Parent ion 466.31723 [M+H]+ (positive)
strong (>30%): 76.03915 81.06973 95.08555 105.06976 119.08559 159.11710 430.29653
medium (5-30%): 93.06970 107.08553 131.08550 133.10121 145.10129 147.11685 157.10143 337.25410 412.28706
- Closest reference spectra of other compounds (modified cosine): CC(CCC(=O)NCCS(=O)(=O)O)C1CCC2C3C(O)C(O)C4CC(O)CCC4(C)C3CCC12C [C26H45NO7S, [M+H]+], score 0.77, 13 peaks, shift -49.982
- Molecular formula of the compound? C26H43NO6
- Give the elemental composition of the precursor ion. C26H44NO6+
- Identify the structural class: Lipids and lipid-like molecules > Steroids and steroid derivatives
- Translate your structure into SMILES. C1CC2C3C(O)C(O)C4CC(O)CCC4(C)C3CCC2(C)C1C(C)CCC(=O)NCC(=O)O
- Can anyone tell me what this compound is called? Gly-beta-MCA
- Instrument: Orbitrap ID-X
- Energy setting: merged NCE 15/20/60
